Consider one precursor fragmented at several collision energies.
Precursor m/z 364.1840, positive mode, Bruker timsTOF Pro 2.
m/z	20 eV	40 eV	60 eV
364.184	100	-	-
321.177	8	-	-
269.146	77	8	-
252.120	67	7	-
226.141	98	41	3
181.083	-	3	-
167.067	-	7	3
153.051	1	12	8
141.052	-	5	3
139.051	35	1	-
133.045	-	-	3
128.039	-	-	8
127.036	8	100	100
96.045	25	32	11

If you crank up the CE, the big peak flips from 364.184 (C19H24F2N3O2+) to 127.036 (C7H5F2+).
- Selected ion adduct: [M+H]+
- Which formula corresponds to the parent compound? C19H23F2N3O2
- Translate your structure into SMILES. Cc1ocnc1CNC(=O)N1CCC(CCc2ccc(F)cc2F)CC1
- Putative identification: 4-[2-(2,4-difluorophenyl)ethyl]-N-[(5-methyl-1,3-oxazol-4-yl)methyl]piperidine-1-carboxamide
